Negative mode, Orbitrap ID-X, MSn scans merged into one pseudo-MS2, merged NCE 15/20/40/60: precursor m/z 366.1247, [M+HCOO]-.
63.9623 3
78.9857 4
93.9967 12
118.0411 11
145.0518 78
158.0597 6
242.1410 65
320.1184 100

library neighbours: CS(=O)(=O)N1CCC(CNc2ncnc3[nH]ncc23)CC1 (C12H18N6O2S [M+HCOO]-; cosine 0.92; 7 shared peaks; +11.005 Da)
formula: C14H19N5O2S
rdbe: 8
smiles: CS(=O)(=O)N1CCC(CNc2ncnc3cnccc23)CC1
